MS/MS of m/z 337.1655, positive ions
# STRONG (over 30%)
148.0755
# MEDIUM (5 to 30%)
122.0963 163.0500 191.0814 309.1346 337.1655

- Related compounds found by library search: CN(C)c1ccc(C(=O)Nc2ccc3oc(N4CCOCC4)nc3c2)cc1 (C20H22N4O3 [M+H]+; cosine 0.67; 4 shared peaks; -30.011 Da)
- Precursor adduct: [M+H]+
- Which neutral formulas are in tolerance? C15H25FO7 (-0.6 ppm), C11H21F5N4O2 (-0.7 ppm), C19H20N4O2 (-1.2 ppm), C14H20F4N4O (+2.7 ppm), C14H23F3N4S (-4.0 ppm); 22 CHNOPSFCl formulas within 5 ppm
- Assigned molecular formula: C19H20N4O2
- RDBE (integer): 12
- Annotation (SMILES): CCn1cnc2cc(NC(=O)c3ccc(N(C)C)cc3)ccc2c1=O
- Instrument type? Orbitrap ID-X
- CE: NCE 45%
